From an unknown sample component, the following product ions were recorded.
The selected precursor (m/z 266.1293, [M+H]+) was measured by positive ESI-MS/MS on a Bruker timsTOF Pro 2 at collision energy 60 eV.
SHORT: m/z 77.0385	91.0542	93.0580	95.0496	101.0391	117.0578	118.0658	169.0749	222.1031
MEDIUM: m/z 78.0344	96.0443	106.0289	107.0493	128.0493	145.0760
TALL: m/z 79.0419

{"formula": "C16H15N3O", "groups": "amide, nitrile, benzene ring, pyridine", "name": "N-[4-(1-cyano-1-methylethyl)phenyl]pyridine-4-carboxamide", "smiles": "CC(C)(C#N)c1ccc(NC(=O)c2ccncc2)cc1"}
